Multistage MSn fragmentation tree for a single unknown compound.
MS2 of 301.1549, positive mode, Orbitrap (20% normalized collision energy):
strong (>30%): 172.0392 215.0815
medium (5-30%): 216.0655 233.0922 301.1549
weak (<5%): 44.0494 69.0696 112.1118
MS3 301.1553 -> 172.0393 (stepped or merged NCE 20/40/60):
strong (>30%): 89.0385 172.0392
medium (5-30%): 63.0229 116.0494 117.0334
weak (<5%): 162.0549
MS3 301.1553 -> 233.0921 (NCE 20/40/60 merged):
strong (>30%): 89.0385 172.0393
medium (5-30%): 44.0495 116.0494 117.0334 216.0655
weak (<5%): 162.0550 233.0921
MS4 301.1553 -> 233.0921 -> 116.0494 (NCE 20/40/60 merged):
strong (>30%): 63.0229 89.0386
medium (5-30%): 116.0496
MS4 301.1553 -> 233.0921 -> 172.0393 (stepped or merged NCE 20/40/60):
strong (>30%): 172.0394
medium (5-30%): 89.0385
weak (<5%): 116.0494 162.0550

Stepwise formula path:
C17H21N2O3+ -(C7H15NO)-> C10H6NO2+
C17H21N2O3+ -(C5H8)-> C12H13N2O3+ -(C4H7NO3)-> C8H6N+
C17H21N2O3+ -(C5H8)-> C12H13N2O3+ -(C2H7NO)-> C10H6NO2+
1. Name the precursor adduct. [M+H]+
2. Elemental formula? C17H20N2O3
3. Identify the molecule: 3-ethyl-3-methyl-4-[4-(1,3-oxazol-5-yl)benzoyl]morpholine
4. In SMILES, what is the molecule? CCC1(C)COCCN1C(=O)c1ccc(-c2cnco2)cc1
